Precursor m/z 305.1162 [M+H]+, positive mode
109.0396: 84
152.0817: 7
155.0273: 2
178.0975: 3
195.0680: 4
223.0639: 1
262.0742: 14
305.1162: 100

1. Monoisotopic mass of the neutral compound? 304.1091
2. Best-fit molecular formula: C15H17ClN4O
3. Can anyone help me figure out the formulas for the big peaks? 262.0742 C13H13ClN3O+, 195.0680 C10H12ClN2+, 178.0975 C9H12N3O+, 152.0817 C7H10N3O+, 109.0396 C5H5N2O+
4. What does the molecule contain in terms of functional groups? amide, aniline nitrogen, benzene ring, piperazine, pyrazole, aryl chloride
5. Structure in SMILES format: Cn1nccc1C(=O)N1CCN(c2ccc(Cl)cc2)CC1
6. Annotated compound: 1-(4-chlorophenyl)-4-[(1-methyl-1H-pyrazol-5-yl)carbonyl]piperazine
7. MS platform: Orbitrap ID-X
8. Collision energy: NCE 20%
